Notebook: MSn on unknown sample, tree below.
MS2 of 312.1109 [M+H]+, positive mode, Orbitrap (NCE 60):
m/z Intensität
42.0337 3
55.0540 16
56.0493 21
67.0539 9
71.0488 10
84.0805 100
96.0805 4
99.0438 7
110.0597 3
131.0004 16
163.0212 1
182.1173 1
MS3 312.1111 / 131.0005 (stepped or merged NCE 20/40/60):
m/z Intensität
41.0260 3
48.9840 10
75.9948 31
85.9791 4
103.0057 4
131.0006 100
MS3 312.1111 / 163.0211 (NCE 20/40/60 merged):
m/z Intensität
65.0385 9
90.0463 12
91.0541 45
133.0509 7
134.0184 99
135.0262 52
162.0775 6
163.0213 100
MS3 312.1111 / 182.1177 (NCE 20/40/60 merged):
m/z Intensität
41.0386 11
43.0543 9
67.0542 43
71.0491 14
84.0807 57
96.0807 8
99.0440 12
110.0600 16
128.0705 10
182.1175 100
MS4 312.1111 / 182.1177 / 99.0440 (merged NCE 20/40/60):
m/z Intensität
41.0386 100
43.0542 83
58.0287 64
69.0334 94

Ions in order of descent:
C14H19ClN3O3+, minus C10H15NO2 gives C4H4ClN2O+
C14H19ClN3O3+, minus C4H3ClN2O gives C10H16NO2+, minus C5H9N gives C5H7O2+
Empirical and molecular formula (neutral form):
C14H18ClN3O3
Identify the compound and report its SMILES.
O=C(C1CCCO1)N1CCC(Oc2ncc(Cl)cn2)CC1
